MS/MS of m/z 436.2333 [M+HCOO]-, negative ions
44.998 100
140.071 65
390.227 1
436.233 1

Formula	C22H33NO5
Class	Organoheterocyclic compounds / Naphthofurans
Smiles	C1C=C2C(=O)OCC2C2(C)C(OC(=O)C(NC(C)=O)C(C)C)CCC(C)(C)C12
Name	Berkedrimane A
Instrument	Orbitrap ID-X
Collision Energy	20% (normalized)
